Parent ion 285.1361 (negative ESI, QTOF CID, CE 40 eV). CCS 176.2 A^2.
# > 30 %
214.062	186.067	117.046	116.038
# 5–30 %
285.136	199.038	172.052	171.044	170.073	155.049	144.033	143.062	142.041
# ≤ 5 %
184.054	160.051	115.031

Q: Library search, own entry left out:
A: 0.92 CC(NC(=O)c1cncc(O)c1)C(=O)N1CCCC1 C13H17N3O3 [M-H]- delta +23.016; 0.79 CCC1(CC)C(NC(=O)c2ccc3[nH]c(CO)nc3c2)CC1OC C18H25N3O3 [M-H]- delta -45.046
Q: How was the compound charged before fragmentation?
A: [M-H]-
Q: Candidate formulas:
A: C15H18N4O2 (+1.4 ppm), C9H24Cl2N6 (-2.0 ppm), C11H23FO7 (+2.1 ppm), C12H22ClF3N2 (+3.5 ppm); 24 CHNOPSFCl formulas within 10 ppm
Q: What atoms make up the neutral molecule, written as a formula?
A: C15H18N4O2
Q: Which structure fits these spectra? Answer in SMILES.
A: CC(NC(=O)c1ccc2cn[nH]c2c1)C(=O)N1CCCC1
Q: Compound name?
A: N-[1-oxo-1-(pyrrolidin-1-yl)propan-2-yl]-1H-indazole-6-carboxamide
